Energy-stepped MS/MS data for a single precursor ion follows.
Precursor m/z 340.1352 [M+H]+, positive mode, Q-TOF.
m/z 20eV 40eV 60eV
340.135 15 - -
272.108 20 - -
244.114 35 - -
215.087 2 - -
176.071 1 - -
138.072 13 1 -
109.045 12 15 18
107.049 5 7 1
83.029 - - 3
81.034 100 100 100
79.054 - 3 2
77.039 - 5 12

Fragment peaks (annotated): 272.108 C16H15FNO2+; 244.114 C15H15FNO+; 138.072 C8H9FN+; 109.045 C7H6F+; 81.034 C5H5O+; 77.039 C6H5+. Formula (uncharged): C20H18FNO3. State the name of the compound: N-[(2-fluorophenyl)methyl]-N-[(furan-2-yl)methyl]-2-phenoxyacetamide. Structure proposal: O=C(COc1ccccc1)N(Cc1ccco1)Cc1ccccc1F.
